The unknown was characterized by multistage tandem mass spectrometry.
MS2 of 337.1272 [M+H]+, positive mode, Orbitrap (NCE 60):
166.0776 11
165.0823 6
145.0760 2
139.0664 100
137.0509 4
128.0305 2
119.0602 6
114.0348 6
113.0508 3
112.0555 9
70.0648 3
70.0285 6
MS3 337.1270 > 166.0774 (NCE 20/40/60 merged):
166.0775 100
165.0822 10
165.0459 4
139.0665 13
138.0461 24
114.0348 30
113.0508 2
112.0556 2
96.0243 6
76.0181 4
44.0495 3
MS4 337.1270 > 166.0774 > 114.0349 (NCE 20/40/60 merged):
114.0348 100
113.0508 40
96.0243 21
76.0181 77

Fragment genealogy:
C16H16F3N4O+ -(C8H7F2NO)-> C8H9FN3+
Formula: C16H15F3N4O
Smiles: C1CN(C(=O)Nc2cc(F)cc(F)c2)CCN1c1ncccc1F
